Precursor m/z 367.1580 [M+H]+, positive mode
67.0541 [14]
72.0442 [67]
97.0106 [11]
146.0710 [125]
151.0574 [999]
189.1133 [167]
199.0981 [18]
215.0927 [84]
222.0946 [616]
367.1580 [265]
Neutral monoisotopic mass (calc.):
366.1514
Assigned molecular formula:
C20H22N4OS
If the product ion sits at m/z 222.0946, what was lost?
C8H7N3
Contained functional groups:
amide; pyridine; thiophene; pyrazole
Identity:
N-{2-[4-(pyridin-3-yl)-1H-pyrazol-1-yl]ethyl}-1-(thiophen-2-yl)cyclopentane-1-carboxamide
Enter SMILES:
O=C(NCCn1cc(-c2cccnc2)cn1)C1(c2cccs2)CCCC1
Instrument:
Orbitrap ID-X
CE:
NCE 30%
